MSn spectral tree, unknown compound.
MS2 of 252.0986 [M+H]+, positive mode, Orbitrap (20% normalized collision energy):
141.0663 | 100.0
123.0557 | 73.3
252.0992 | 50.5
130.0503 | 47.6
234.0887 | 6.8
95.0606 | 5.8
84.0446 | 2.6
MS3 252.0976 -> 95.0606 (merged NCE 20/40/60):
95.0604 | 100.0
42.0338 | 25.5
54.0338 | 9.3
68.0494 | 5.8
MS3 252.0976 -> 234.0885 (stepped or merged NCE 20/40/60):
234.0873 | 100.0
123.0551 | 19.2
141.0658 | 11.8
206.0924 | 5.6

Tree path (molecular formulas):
C11H14N3O4+ -(C6H7NO4)-> C5H7N2+
C11H14N3O4+ -(H2O)-> C11H12N3O3+
FORMULA: C11H13N3O4
SMILES: Cc1cc(=O)c(COC(=O)C2CNC(=O)C2)n[nH]1
